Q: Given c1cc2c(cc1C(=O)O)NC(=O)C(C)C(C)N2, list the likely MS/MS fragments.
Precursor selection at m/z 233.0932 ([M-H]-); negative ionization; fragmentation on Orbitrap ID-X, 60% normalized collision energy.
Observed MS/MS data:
41.9981 100
117.0452 59
131.0607 34
189.1024 93
